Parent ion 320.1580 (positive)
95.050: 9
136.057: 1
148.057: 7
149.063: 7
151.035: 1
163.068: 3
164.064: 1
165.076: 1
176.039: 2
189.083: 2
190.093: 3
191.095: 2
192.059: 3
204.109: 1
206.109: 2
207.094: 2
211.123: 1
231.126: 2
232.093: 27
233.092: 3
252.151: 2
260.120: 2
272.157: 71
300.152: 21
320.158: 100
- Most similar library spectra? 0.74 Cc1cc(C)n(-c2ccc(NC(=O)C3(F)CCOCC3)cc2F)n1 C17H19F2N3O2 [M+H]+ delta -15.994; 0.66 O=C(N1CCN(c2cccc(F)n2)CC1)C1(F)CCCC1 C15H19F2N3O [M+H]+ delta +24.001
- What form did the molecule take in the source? [M+H]+
- Possible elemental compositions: C14H20F3N3O2 (-0.1 ppm), C12H25N5OS2 (+2.1 ppm), C17H19F2N3O (+3.5 ppm), C9H21N9O2S (-9.9 ppm); 30 CHNOPSFCl formulas within 10 ppm
- Write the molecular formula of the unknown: C17H19F2N3O
- Which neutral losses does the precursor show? FH (hydrogen fluoride) to 300.152
- Can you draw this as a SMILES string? n1c(C)cc(C)n1-c1ccc(NC(=O)C2(F)CCCC2)cc1F
- MS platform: Bruker timsTOF Pro 2
- Collision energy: 20/40/60 eV combined
- Collision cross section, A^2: 181.6
